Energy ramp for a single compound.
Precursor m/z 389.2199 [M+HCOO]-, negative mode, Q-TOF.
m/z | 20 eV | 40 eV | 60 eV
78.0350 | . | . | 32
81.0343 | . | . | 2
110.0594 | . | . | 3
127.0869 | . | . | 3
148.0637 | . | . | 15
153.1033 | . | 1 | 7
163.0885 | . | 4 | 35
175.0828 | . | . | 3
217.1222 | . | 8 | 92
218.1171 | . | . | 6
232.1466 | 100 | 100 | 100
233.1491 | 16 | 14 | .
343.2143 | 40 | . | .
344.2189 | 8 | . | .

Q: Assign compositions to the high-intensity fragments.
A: 343.2143 C19H27N4O2-; 232.1466 C13H18N3O-; 163.0885 C9H11N2O-; 78.0350 C5H4N-
Q: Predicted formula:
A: C19H28N4O2
Q: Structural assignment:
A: CC(NC(=O)C1CCCN(C(=O)NC2CCCC2)C1)c1ccncc1
